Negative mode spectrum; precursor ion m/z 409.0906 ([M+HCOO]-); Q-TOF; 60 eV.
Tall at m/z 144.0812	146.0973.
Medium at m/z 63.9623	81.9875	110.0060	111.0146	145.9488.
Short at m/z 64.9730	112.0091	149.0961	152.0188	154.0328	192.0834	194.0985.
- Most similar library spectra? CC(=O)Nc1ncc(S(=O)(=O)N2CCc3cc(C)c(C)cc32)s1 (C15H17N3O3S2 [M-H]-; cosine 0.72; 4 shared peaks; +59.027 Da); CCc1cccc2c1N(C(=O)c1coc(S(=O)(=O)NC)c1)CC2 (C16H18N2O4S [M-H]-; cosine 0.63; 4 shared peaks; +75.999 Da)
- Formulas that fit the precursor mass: C15H21ClO8 (-0.3 ppm), C17H20N2O3S2 (+2.4 ppm), C16H16F4O5 (-2.7 ppm), C25H13FO2 (+6.7 ppm), C13H16N8OS2 (+9.7 ppm); 136 CHNOPSFCl formulas within 10 ppm
- Best-fit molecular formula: C17H20N2O3S2
- Which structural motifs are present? amide, aniline nitrogen, sulfonamide, benzene ring, thiophene
- Structure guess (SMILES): CCc1cccc2c1N(S(=O)(=O)c1ccc(CNC(C)=O)s1)CC2
